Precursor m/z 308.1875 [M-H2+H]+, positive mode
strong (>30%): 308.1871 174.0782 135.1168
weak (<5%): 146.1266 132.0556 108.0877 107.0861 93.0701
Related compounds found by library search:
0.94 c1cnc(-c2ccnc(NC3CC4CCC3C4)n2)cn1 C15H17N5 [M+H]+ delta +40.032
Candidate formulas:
C18H23N5 (+1.7 ppm), C12H25F2N5O2 (-5.7 ppm), C15H29F2NOS (+6.7 ppm), C12H28ClN5O2 (+8.8 ppm); 15 CHNOPSFCl formulas within 10 ppm
Write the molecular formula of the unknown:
C18H23N5
What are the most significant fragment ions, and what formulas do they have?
174.0782 C8H8N5+; 135.1168 C10H15+
What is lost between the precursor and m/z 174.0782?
C10H14
SMILES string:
c1cnc(-c2ccnc(NC3CCC4CCCCC4C3)n2)cn1
Which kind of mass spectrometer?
Bruker timsTOF Pro 2
Collision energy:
20 eV
CCS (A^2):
178.1
